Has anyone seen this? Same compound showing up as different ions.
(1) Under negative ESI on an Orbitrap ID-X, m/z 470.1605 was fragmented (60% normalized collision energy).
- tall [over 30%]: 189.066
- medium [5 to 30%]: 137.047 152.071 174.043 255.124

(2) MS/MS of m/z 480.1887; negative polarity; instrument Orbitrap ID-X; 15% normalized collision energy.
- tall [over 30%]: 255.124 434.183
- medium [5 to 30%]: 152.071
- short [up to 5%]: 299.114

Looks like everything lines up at 435.1911 from 470.1605 as [M+Cl]-; 435.1905 from 480.1887 as [M+HCOO]- neutral.
Predicted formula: C23H25N5O4
Annotate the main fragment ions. from the [M+HCOO]- precursor, 434.183 C23H24N5O4-; 152.071 C8H10NO2-
Report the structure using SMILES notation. COc1cc(NC(=O)Nc2cccc(-c3ccc(N4CCOCC4)nn3)c2)cc(OC)c1
Best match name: 3-(3,5-DIMETHOXYPHENYL)-1-{3-[6-(MORPHOLIN-4-YL)PYRIDAZIN-3-YL]PHENYL}UREA
